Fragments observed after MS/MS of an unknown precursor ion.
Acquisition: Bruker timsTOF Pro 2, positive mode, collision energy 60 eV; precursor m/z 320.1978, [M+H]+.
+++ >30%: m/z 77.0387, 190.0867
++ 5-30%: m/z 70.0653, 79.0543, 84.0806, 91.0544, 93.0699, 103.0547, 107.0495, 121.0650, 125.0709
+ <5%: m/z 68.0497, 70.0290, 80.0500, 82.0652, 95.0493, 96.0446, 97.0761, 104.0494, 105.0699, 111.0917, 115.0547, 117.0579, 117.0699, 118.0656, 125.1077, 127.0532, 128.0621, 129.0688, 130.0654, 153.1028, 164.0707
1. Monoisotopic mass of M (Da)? 319.1896
2. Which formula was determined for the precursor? C17H26N3O3+
3. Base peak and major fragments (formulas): 190.0867 C11H12NO2+, 125.0709 C6H9N2O+, 121.0650 C8H9O+, 107.0495 C7H7O+, 93.0699 C7H9+, 84.0806 C5H10N+, 79.0543 C6H7+, 77.0387 C6H5+
4. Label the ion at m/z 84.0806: C5H10N+
5. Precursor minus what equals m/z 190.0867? C6H14N2O
6. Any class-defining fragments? 77.0387 = phenyl
7. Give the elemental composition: C17H25N3O3
8. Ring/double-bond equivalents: 7
9. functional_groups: amide; tertiary amine; carbamate; benzene ring
10. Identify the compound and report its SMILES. CC(C(=O)N(C)C)N1CCCN(C(=O)Oc2ccccc2)CC1
